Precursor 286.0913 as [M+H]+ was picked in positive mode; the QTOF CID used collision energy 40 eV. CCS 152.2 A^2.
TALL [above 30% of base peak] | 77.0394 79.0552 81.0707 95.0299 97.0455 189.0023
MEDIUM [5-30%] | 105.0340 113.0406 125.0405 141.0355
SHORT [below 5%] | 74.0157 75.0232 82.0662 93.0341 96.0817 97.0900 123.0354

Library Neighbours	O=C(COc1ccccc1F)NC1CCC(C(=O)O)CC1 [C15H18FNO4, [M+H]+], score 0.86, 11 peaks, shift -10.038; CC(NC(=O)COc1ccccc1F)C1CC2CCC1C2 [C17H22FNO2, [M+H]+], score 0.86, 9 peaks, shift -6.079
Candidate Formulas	C13H16FNO3S (+1.9 ppm), C10H21Cl2N3S (+2.5 ppm), C8H12ClN9O (-4.6 ppm), C8H17ClFN5OS (+4.9 ppm), C10H14F3NO5 (+5.7 ppm); 28 CHNOPSFCl formulas within 10 ppm
Formula	C13H16FNO3S
Fragments	189.0023 C7H6FO3S+, 125.0405 C7H6FO+, 113.0406 C6H6FO+, 105.0340 C7H5O+, 97.0455 C6H6F+, 95.0299 C6H4F+, 81.0707 C6H9+, 75.0232 C6H3+
Smiles	COc1c(F)cccc1S(=O)(=O)N1C2CCC1CC2
